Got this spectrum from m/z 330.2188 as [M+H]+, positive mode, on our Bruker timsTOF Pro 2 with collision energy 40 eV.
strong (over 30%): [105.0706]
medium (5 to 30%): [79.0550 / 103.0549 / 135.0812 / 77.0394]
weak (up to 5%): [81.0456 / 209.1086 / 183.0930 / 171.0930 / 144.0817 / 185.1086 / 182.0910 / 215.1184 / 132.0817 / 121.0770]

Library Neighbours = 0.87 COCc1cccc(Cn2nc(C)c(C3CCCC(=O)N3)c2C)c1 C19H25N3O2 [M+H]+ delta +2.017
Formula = C19H27N3O2
Precursor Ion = C19H28N3O2+
Fragments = 105.0706 C8H9+; 103.0549 C8H7+; 79.0550 C6H7+
Diagnostic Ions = 77.0394 = phenyl
Smiles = COCc1cccc(CNC2CCOC2c2ccnn2C(C)C)c1
